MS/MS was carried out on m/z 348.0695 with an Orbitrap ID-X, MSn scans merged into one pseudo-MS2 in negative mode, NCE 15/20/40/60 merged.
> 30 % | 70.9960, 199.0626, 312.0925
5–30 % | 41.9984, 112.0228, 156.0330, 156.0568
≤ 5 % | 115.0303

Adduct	[M+Cl]-
Formula	C15H15N5OS
Smiles	Cc1nc(C)c(C(=O)Nc2cccc(-c3n[nH]c(C)n3)c2)s1
